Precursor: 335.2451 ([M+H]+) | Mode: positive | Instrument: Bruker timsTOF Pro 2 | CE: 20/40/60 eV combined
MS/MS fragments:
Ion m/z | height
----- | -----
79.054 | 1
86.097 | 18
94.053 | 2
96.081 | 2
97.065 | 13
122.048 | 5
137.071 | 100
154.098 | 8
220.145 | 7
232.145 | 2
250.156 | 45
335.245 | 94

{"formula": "C18H30N4O2", "smiles": "C1CCCN(C2(CNC(=O)c3cc(C(C)C)[nH]n3)CCOCC2)C1"}
